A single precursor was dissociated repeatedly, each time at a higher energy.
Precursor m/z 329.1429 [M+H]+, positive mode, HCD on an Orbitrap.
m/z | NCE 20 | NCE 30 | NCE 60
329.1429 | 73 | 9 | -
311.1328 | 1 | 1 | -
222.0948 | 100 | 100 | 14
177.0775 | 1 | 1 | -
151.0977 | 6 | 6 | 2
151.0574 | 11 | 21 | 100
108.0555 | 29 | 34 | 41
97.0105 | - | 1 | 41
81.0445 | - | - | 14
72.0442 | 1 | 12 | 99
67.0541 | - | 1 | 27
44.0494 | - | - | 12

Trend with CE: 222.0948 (C12H16NOS+) dominant early, 151.0574 (C9H11S+) dominant late.
Q: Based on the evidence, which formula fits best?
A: C17H20N4OS
Q: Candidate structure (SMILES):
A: O=C(NCCn1ccn2nccc12)C1(c2cccs2)CCCC1
